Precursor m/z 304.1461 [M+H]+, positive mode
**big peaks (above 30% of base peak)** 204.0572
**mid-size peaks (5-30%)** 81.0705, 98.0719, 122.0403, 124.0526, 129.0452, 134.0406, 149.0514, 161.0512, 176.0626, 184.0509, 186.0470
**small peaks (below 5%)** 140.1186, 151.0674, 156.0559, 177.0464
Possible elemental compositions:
C16H18FN3O2 (+1.7 ppm), C8H22FN5O4S (+3.9 ppm), C8H23ClFN7S (-6.6 ppm), C10H23ClFN3O4 (+8.9 ppm); 28 CHNOPSFCl formulas within 10 ppm
Give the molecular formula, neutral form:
C16H18FN3O2
Major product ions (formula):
204.0572 C10H7FN3O+; 186.0470 C10H5FN3+; 184.0509 C10H6N3O+; 176.0626 C9H7FN3+; 161.0512 C9H6FN2+; 156.0559 C9H6N3+; 81.0705 C6H9+
List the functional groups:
amide; alcohol; benzene ring; pyrazole; aryl fluoride
Suggested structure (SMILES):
c1(-n2cc(NC(=O)C(C)(O)C3CCC3)cn2)ccccc1F
Instrument:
Bruker timsTOF Pro 2
Energy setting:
40 eV
Collision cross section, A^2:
176.3
